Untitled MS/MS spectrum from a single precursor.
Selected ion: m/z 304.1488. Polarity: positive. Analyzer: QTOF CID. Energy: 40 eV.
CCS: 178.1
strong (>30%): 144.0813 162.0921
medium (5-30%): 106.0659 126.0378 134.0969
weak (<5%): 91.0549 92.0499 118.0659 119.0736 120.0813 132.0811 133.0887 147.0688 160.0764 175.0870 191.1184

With [M+H]+ as the ion type, we get M = 304.1488 - 1.0073 = 303.1415.
Candidates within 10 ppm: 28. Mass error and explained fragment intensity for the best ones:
C16H21N3OS +3.3 ppm, 100%
C18H22ClNO +8.4 ppm, 96%
C9H18FN9S +8.4 ppm, 100%
C17H22NO2P +8.9 ppm, 96%
C13H17N7O2 -9.4 ppm, 96%
The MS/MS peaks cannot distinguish C16H21N3OS from C9H18FN9S. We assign C16H21N3OS (+3.3 ppm error, RDBE 8).
What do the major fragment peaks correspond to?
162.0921 C10H12NO+, loss of C6H10N2S
147.0688 C9H9NO+, loss of C7H13N2S
144.0813 C10H10N+, loss of C6H12N2OS
134.0969 C9H12N+, loss of C7H10N2OS
126.0378 C6H8NS+, loss of C10H14N2O
Each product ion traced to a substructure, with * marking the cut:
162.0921 *C(=O)c1ccc(C)nc1C(C)C
134.0969 *c1ccc(C)nc1C(C)C
126.0378 *CCc1ncc(C)s1
Pretty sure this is Cc1ccc(C(=O)NCCc2ncc(C)s2)c(C(C)C)n1 - formula checks out as C16H21N3OS.
